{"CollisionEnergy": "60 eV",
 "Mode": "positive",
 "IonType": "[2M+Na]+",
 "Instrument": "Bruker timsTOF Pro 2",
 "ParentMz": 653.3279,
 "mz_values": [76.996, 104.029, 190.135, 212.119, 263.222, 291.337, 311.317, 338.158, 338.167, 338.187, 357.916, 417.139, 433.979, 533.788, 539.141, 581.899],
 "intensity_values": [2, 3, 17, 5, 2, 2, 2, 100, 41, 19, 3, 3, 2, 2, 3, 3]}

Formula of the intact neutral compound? C16H21N5O2. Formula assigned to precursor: C32H42N10NaO4+. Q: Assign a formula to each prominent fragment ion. 338.158 C16H21N5NaO2+, 190.135 C11H16N3+. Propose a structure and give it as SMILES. C1CC(c2nnc3n2CCCCC3)N(C(=O)c2cc(C)no2)C1.
